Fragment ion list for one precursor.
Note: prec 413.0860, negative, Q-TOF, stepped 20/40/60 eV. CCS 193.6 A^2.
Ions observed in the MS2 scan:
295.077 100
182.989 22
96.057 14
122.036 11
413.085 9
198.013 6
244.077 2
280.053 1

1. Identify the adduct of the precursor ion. [M-H]-
2. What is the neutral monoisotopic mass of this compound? 414.0929
3. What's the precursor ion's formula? C17H19ClFN4O3S-
4. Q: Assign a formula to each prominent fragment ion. 295.077 C13H13ClFN4O-, 122.036 C5H4N3O-, 96.057 C4H6N3-
5. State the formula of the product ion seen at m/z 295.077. C13H13ClFN4O-
6. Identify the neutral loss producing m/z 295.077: C4H6O2S
7. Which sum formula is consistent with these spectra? C17H20ClFN4O3S
8. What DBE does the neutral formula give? 9
9. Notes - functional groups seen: amide, sulfone, aniline nitrogen, benzene ring, pyrazole, aryl fluoride, aryl chloride
10. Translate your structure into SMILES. Cc1cc(NC(=O)CN(C)c2ccc(F)c(Cl)c2)n(C2CCS(=O)(=O)C2)n1
